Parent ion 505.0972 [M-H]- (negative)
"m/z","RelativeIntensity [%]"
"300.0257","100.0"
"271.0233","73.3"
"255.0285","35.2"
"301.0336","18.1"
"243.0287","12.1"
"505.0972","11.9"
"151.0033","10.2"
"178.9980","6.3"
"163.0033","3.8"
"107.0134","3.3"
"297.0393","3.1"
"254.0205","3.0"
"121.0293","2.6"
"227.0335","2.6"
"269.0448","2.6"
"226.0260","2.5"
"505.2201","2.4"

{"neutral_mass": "506.1060", "formula": "C23H22O13", "smiles": "CC(=O)OCC1OC(Oc2c(-c3ccc(O)c(O)c3)oc3cc(O)cc(O)c3c2=O)C(O)C(O)C1O", "reported_from": "Morus alba, Consolida oliveriana, Morus indica, among others", "instrument": "Orbitrap ID-X", "collision_energy": "merged NCE 20/45/60"}
